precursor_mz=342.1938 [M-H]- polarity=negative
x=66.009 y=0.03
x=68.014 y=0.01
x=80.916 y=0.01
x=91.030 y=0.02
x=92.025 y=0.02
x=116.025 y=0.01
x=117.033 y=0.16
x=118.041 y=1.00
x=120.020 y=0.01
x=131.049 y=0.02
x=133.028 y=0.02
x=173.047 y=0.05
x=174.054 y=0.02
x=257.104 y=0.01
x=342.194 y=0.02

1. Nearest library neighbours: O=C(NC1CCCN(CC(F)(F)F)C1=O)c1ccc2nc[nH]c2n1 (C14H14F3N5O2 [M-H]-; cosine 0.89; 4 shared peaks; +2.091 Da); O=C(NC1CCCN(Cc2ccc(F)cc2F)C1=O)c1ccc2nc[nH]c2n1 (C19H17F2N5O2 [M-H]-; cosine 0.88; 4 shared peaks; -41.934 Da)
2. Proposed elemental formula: C18H25N5O2
3. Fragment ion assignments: 173.047 C8H5N4O-, 118.041 C6H4N3-, 117.033 C6H3N3-
4. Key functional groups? amide, tertiary amine, pyridine, piperidine, imidazole
5. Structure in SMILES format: O=C(NCC1(N2CCCCC2)CCOCC1)c1ccc2[nH]cnc2n1
6. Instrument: Orbitrap ID-X
7. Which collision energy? NCE 60
